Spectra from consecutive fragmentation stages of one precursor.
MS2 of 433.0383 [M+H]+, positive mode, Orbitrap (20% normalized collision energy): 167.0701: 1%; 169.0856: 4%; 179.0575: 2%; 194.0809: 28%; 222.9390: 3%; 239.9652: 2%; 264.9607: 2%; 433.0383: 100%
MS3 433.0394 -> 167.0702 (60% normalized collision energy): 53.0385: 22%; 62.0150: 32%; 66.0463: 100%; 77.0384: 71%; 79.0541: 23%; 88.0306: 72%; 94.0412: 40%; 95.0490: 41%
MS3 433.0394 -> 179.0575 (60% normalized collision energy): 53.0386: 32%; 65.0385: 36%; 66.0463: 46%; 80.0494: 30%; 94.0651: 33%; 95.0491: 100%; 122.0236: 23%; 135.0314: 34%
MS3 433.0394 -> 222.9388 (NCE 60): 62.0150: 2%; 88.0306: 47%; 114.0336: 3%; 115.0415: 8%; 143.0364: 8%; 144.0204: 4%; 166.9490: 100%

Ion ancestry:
C19H18BrN2O5+ -(C10H7BrN2O2)-> C9H11O3+
C19H18BrN2O5+ -(C10H9BrNO2)-> C9H9NO3+
C19H18BrN2O5+ -(C10H14N2O3)-> C9H4BrO2+
FORMULA: C19H17BrN2O5
SMILES: COc1cc(OC)c(C=NNC(=O)c2cc3cc(Br)ccc3o2)c(OC)c1
